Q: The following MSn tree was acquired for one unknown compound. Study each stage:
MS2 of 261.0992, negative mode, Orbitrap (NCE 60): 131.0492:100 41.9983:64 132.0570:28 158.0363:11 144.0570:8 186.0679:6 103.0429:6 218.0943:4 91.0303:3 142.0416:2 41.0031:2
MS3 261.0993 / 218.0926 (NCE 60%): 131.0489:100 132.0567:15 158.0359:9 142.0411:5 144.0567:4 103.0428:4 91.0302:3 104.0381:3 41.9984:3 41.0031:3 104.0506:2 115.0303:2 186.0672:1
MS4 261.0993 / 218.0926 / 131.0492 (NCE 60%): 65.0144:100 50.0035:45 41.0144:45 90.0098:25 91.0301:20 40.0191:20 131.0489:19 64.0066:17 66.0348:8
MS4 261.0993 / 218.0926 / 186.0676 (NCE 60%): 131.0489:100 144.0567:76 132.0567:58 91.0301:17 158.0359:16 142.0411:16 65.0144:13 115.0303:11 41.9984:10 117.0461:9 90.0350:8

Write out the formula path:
C12H13N4O3-, minus CHNO gives C11H12N3O2-, minus C4H7O2 gives C7H5N3-
C12H13N4O3-, minus CHNO gives C11H12N3O2-, minus CH4O gives C10H8N3O-
{"adduct": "[M-H]-", "formula": "C12H14N4O3", "smiles": "COCCC(=O)Nc1ccc2[nH]nc(C(N)=O)c2c1"}
